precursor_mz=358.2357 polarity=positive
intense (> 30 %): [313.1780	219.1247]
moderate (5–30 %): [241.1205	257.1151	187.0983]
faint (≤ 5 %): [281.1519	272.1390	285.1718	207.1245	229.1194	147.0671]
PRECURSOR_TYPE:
[M+H]+
Based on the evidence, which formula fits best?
C18H27N7O
Fragmentation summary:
313.1780 C16H21N6O+; 257.1151 C12H13N6O+; 241.1205 C12H13N6+; 219.1247 C11H15N4O+; 187.0983 C10H11N4+
Can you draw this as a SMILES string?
COC1CC(CN(C)C)N(c2cc(N3CCc4[nH]ncc4C3)ncn2)C1
Instrument:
Bruker timsTOF Pro 2
Collision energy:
40 eV
CCS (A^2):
193.9
